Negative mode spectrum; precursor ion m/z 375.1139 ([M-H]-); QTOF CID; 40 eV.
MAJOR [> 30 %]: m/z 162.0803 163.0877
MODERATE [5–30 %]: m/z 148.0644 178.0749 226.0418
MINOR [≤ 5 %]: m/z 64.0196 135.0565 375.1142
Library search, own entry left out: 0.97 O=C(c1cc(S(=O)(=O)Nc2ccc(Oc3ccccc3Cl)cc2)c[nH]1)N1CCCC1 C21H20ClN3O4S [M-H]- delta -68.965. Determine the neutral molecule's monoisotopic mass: 376.1205. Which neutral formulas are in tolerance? C9H22ClFN8O3S (+1.0 ppm), C17H20N4O4S (+1.7 ppm), C12H26FN2O6PS (-5.7 ppm), C17H17FN4O5 (+7.7 ppm); 129 CHNOPSFCl formulas within 10 ppm. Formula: C17H20N4O4S. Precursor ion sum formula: C17H19N4O4S-. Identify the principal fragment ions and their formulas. 163.0877 C9H11N2O-; 162.0803 C9H10N2O-; 148.0644 C8H8N2O-. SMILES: C1CCN(C(=O)c2cc(S(=O)(=O)Nc3ccc(CC(N)=O)cc3)c[nH]2)C1.
